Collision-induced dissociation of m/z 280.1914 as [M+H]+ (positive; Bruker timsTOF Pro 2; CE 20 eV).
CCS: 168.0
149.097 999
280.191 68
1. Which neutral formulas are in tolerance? C9H25N7OS (0.0 ppm), C16H25NO3 (+2.4 ppm), C14H27F2NS (+3.2 ppm), C14H22FN5 (-6.4 ppm); 9 CHNOPSFCl formulas within 10 ppm
2. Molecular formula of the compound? C16H25NO3
3. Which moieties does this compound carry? alcohol, methoxy, tertiary amine, benzene ring, pyrrolidine
4. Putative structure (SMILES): COc1c(C)cc(CN2CC(OC)CC2CO)cc1C
